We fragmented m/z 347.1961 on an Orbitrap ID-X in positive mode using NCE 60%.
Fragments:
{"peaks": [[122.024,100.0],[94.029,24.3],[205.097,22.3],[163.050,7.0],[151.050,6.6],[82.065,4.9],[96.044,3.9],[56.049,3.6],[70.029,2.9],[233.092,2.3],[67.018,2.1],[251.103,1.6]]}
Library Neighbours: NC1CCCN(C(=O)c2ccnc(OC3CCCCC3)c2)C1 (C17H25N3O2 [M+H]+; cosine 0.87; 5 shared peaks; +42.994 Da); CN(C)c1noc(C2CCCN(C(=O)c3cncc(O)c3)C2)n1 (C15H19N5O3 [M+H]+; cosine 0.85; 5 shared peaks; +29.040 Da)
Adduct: [M+H]+
Candidate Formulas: C19H26N2O4 (-1.3 ppm), C11H28ClFN6O3 (-2.1 ppm), C10H25F3N8S (+3.8 ppm); 21 CHNOPSFCl formulas within 5 ppm
Formula: C19H26N2O4
Fragments: 205.097 C11H13N2O2+; 122.024 C6H4NO2+; 94.029 C5H4NO+
Smiles: C1CCC(Oc2cc(C(=O)N3CCC(C(=O)OCC)CC3)ccn2)C1
